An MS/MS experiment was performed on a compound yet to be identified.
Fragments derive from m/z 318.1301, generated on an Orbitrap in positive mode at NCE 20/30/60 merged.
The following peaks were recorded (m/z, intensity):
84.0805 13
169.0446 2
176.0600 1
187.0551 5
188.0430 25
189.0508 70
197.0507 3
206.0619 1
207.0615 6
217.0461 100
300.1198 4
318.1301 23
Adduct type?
[M+H]+
Write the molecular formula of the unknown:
C18H17F2NO2
In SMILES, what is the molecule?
O=C(c1cccc(-c2c(F)cccc2F)c1)N1CCCC(O)C1
